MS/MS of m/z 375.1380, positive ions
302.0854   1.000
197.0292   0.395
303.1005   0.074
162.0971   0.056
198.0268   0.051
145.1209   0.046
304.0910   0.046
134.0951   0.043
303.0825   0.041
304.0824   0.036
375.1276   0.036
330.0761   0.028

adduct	[M+H]+
candidate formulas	C16H23FN2O5S (-1.2 ppm), C19H22N2O4S (+1.9 ppm), C16H26ClF3O2S (+3.5 ppm), C20H23O5P (+6.4 ppm), C16H23ClF4O3 (+9.5 ppm); 117 CHNOPSFCl formulas within 10 ppm
formula	C19H22N2O4S
fragments	302.0854 C16H16NO3S+, 197.0292 C9H9O3S+
groups	amide; sulfone; benzene ring
smiles	Cc1ccc(C(=O)NC(C(=O)N(C)C)c2ccccc2)cc1S(C)(=O)=O
instrument	Bruker timsTOF Pro 2
collision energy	20 eV
ccs	191.3
